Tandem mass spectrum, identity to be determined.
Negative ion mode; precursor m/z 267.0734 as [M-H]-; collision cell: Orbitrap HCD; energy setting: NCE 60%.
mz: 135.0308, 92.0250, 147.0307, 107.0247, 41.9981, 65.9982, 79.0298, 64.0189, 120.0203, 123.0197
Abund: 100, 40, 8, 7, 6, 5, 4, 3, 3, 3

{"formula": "C10H12N4O5", "class": "Pyrazolo3,4-dpyrimidine glycosides", "smiles": "OCC1OC(n2ncc3c(O)ncnc32)C(O)C1O"}
